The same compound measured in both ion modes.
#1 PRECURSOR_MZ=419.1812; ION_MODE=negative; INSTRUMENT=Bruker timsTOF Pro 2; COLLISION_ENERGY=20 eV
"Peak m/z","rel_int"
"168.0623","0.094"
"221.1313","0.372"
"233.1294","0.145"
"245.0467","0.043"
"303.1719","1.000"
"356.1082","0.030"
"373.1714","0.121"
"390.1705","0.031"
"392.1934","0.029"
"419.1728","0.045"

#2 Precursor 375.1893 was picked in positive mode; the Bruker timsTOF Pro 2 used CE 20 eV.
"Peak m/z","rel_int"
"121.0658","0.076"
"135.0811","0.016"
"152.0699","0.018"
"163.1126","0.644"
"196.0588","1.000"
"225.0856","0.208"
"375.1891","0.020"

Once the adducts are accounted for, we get 374.1830 from 419.1812 as [M+HCOO]-, 374.1820 from 375.1893 as [M+H]+.
FORMULA	C18H25F3N2O3
FRAGMENTS	from the [M+H]+ precursor, 225.0856 C8H12F3N2O2+; 196.0588 C7H9F3NO2+
NAME	4-hydroxy-N-[(2-methyl-4-propoxyphenyl)methyl]-4-(trifluoromethyl)piperidine-1-carboxamide
SMILES	CCCOc1ccc(CNC(=O)N2CCC(O)(C(F)(F)F)CC2)c(C)c1
